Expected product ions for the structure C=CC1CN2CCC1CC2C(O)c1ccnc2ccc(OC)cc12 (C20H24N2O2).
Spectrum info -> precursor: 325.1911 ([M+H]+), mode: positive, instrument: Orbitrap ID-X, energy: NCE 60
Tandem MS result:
44.049 → 0.122 C2H6N+
53.038 → 0.216 C4H5+
55.054 → 0.169 C4H7+
67.054 → 0.195 C5H7+
79.054 → 1.000 C6H7+
80.049 → 0.120 C5H6N+
81.070 → 0.900 C6H9+
82.065 → 0.146 C5H8N+
155.072 → 0.126 C11H9N+
160.075 → 0.372 C10H10NO+
169.052 → 0.150 C11H7NO+
172.075 → 0.679 C11H10NO+
173.083 → 0.161 C11H11NO+
184.075 → 0.274 C12H10NO+
186.091 → 0.264 C12H12NO+
198.091 → 0.176 C13H12NO+
